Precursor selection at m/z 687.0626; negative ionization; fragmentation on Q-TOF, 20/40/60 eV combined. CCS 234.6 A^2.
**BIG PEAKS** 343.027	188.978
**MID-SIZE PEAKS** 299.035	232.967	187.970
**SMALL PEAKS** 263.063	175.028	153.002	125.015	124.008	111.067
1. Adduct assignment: [2M-H]-
2. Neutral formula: C12H13ClN4O4S
3. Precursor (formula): C24H25Cl2N8O8S2-
4. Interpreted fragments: 188.978 C7H6ClO2S-
5. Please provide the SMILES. Cc1c(Cl)cc(S(=O)(=O)Nc2nnn(C)c2C)cc1C(=O)O
